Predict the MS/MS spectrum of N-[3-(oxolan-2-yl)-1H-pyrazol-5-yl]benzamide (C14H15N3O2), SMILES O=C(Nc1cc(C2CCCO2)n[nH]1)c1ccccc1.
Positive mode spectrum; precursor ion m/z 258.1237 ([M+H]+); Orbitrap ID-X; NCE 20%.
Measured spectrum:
Large [over 30%]:
240.1131 [C14H14N3O+] / 258.1235 [C14H16N3O2+]
Medium [5 to 30%]:
222.1025 [C14H12N3+]
Small [up to 5%]:
105.0335 [C7H5O+] / 228.1131 [C13H14N3O+]
